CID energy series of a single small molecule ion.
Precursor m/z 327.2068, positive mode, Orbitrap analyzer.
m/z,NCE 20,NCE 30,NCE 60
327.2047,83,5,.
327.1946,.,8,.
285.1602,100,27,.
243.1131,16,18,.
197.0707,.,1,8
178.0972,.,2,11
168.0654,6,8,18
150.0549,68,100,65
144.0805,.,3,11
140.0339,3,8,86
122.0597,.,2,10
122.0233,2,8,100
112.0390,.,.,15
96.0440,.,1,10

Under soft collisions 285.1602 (C17H21N2O2+) leads; under hard collisions 122.0233 (C6H4NO2+) leads.
- Which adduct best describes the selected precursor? [M+H]+
- Major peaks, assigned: 285.1602 C17H21N2O2+; 243.1131 C14H15N2O2+; 150.0549 C8H8NO2+; 144.0805 C10H10N+; 122.0233 C6H4NO2+
- Deduce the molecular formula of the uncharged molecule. C20H26N2O2
- Report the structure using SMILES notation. CCOc1ncccc1C(=O)Nc1c(C(C)C)cccc1C(C)C
